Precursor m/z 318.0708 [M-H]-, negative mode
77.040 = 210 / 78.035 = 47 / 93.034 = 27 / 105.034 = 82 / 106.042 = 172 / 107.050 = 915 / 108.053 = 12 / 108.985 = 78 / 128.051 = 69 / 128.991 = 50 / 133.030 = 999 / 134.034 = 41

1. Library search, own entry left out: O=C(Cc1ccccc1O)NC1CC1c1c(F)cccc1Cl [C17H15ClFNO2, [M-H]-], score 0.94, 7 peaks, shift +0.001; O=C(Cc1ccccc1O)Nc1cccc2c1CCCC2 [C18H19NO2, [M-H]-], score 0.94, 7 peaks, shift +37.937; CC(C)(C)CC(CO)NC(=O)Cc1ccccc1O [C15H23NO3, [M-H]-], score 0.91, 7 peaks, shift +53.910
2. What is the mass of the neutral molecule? 319.0775
3. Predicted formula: C17H15ClFNO2
4. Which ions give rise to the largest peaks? 133.030 C8H5O2-, 108.985 C6H2Cl-, 107.050 C7H7O-, 105.034 C7H5O-, 77.040 C6H5-
5. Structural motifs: amide, phenol, benzene ring, aryl fluoride, aryl chloride
6. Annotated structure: N(C(=O)Cc1ccccc1O)C1CC1c1ccc(Cl)c(F)c1
7. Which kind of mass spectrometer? Bruker timsTOF Pro 2
8. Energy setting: 60 eV
9. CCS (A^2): 175.3
